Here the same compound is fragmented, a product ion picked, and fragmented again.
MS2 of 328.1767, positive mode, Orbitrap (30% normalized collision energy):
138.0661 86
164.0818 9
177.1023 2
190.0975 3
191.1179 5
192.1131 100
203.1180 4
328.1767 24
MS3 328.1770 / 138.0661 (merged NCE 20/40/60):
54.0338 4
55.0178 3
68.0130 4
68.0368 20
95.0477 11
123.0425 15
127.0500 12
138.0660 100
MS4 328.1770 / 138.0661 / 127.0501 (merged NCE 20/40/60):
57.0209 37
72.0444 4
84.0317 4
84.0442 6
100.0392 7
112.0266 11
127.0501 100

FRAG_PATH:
C17H22N5O2+, minus C11H14N2O gives C6H8N3O+
- Which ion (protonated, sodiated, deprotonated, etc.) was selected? [M+H]+
- Molecular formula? C17H21N5O2
- Which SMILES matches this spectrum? COc1cnc(N2CCC(COc3ccc(C4CC4)nn3)C2)nc1
